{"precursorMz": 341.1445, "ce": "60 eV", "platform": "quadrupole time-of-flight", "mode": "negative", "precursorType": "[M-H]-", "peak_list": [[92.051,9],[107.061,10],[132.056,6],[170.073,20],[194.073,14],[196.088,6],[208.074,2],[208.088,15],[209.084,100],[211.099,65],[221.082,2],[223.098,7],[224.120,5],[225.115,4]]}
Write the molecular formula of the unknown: C18H22N4OS. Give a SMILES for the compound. OC1(CNc2nc(-c3ccccn3)nc3c2CCC3)CCSCC1. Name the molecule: 4-({[2-(pyridin-2-yl)-5H,6H,7H-cyclopenta[d]pyrimidin-4-yl]amino}methyl)thian-4-ol.
